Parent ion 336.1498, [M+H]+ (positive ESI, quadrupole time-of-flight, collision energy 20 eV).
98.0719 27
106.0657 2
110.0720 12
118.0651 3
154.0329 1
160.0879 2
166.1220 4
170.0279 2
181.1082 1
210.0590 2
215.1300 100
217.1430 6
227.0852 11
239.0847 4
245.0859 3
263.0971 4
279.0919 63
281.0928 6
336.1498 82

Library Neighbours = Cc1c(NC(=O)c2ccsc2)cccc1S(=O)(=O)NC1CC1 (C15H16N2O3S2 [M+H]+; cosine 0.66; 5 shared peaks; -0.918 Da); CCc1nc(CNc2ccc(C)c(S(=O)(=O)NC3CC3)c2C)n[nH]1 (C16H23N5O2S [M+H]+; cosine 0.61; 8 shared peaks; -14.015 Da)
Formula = C15H21N5O2S
Smiles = CCc1nc(CNc2cccc(S(=O)(=O)NC3CC3)c2C)n[nH]1
Name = N-cyclopropyl-3-{[(5-ethyl-1H-1,2,4-triazol-3-yl)methyl]amino}-2-methylbenzene-1-sulfonamide
